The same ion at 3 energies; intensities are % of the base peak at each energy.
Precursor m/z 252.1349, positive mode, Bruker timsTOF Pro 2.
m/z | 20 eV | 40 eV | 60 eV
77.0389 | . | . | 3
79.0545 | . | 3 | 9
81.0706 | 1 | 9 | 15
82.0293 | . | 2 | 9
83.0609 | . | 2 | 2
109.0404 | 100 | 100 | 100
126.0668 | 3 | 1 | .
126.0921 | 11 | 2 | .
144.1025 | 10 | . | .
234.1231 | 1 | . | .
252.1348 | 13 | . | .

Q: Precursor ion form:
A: [M+H]+
Q: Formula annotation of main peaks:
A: 126.0921 C7H12NO+; 109.0404 C5H5N2O+; 81.0706 C6H9+
Q: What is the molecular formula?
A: C12H17N3O3
Q: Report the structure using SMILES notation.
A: Cc1[nH]ncc1C(=O)NC1CCC(C(=O)O)CC1
